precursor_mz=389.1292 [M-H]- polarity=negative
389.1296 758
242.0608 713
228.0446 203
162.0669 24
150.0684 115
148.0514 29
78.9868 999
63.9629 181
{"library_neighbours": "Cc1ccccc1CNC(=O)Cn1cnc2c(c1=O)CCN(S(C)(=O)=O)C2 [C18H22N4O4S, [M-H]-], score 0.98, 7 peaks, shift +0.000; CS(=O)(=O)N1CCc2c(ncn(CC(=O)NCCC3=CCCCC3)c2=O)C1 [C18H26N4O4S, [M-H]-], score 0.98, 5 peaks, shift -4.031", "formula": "C18H22N4O4S", "precursor_ion": "C18H21N4O4S-", "smiles": "Cc1ccc(CNC(=O)Cn2cnc3c(c2=O)CCN(S(C)(=O)=O)C3)cc1", "instrument": "Bruker timsTOF Pro 2", "collision_energy": "stepped 20/40/60 eV", "ccs": "192.8"}
